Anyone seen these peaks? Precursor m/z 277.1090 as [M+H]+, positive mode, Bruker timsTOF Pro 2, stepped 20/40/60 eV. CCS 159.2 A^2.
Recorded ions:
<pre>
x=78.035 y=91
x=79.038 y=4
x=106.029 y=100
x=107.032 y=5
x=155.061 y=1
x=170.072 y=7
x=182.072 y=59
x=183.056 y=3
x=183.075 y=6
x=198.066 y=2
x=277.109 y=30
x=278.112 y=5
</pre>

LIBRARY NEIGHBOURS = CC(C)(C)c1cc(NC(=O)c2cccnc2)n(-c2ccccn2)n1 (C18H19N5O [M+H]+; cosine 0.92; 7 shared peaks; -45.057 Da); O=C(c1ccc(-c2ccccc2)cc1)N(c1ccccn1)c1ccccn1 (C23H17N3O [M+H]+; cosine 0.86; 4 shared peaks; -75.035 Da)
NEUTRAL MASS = 276.1011
CANDIDATE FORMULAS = C16H12N4O (+2.2 ppm), C12H17FO6 (+2.9 ppm), C14H17N2O2P (-3.8 ppm), C16H20S2 (+3.9 ppm); 26 CHNOPSFCl formulas within 10 ppm
FORMULA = C16H12N4O
PRECURSOR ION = C16H13N4O+
FRAGMENTS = 182.072 C11H8N3+, 106.029 C6H4NO+, 78.035 C5H4N+
RDBE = 13
SMILES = O=C(c1cccnc1)N(c1ccccn1)c1ccccn1
